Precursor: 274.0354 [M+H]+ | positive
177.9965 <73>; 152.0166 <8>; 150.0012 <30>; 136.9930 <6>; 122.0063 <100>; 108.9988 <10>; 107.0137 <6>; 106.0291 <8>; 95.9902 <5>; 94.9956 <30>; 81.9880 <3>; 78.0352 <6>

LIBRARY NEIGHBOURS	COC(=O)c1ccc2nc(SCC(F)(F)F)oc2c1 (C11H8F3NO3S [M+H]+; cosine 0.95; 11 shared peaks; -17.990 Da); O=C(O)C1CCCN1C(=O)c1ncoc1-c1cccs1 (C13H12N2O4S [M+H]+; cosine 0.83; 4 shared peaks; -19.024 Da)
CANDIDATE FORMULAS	C8H10F3NO4S (-0.5 ppm), C11H9F2NO3S (+3.7 ppm), C11H4FN5O3 (-6.2 ppm), C13H8ClN3O2 (-8.7 ppm); 35 CHNOPSFCl formulas within 10 ppm
FORMULA	C11H9F2NO3S
FRAGMENTS	152.0166 C7H6NOS+; 150.0012 C7H4NOS+; 122.0063 C6H4NS+
RDBE	7
SMILES	COC(=O)c1ccc2nc(SCC(F)F)oc2c1
INSTRUMENT	Bruker timsTOF Pro 2
COLLISION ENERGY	60 eV
